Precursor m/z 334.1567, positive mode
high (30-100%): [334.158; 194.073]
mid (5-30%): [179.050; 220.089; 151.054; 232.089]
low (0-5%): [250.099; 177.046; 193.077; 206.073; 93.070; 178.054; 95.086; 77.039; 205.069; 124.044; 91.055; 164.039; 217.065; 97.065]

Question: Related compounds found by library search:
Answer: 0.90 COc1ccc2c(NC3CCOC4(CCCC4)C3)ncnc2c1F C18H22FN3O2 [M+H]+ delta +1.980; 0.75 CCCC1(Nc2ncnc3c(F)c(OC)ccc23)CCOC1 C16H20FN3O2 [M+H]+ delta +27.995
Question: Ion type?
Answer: [M+H]+
Question: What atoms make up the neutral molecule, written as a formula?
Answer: C17H20FN3O3
Question: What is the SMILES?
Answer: COc1ccc2c(NC3CCOC4(CCOC4)C3)ncnc2c1F
Question: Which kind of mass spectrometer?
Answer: Bruker timsTOF Pro 2
Question: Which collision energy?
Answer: stepped 20/40/60 eV
Question: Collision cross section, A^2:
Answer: 181.4
